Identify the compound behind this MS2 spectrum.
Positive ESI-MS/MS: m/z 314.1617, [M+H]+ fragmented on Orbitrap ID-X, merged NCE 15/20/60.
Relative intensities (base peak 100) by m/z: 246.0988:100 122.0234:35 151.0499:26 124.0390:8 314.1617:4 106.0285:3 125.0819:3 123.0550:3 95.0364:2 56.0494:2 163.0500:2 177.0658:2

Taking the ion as [M+H]+, the neutral mass is 314.1617 - 1.0073 = 313.1544 Da.
My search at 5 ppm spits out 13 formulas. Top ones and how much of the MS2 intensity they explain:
C8H21ClFN9O +0.8 ppm, 95%
C10H25Cl2N7 -1.4 ppm, 93%
C16H19N5O2 +1.8 ppm, 100%
C11H20ClN9 +4.5 ppm, 97%
Note: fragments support C16H19N5O2 best. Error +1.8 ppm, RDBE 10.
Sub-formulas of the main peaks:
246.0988 C11H12N5O2+, loss of C5H8
151.0499 C7H7N2O2+, loss of C9H13N3
124.0390 C6H6NO2+, loss of C10H14N4
122.0234 C6H4NO2+, loss of C10H16N4
106.0285 C6H4NO+, loss of C10H16N4O
Q: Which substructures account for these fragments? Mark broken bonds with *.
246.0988 *Oc1ccc(C(=O)N2CC(n3nccn3)C2)cn1
124.0390 *Oc1ccc(C(*)=O)cn1
122.0234 *Oc1ccc(C(*)=O)cn1
106.0285 *C(=O)c1ccc(*)nc1
Taken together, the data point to O=C(c1ccc(OC2CCCC2)nc1)N1CC(n2nccn2)C1 (C16H19N5O2).
Isomers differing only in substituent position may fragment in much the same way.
